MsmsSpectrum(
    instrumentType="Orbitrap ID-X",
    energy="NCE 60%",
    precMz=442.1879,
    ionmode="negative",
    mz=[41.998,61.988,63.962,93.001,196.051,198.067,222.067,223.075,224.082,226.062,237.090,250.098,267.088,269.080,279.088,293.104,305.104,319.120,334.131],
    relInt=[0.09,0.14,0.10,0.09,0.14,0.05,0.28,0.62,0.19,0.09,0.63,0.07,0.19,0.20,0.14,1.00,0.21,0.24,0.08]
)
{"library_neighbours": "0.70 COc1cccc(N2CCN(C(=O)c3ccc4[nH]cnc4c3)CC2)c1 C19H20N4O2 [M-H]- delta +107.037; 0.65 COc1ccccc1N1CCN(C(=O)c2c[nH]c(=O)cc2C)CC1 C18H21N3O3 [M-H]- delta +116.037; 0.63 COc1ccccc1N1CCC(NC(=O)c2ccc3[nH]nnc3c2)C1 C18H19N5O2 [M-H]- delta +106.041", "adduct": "[M-H]-", "neutral_mass": "443.1957", "candidate_formulas": "C25H25N5O3 (-1.3 ppm), C22H34FNO3S2 (-2.8 ppm), C17H32ClF2N5O2S (+4.2 ppm), C15H31F5N3O4P (-4.6 ppm); 67 CHNOPSFCl formulas within 5 ppm", "formula": "C25H25N5O3", "fragments": "293.104 C16H13N4O2-; 223.075 C13H9N3O-; 222.067 C13H8N3O-", "smiles": "COc1ccccc1N1CCN(C(=O)c2c[nH]c3c(c(C)nn3-c3ccccc3)c2=O)CC1"}
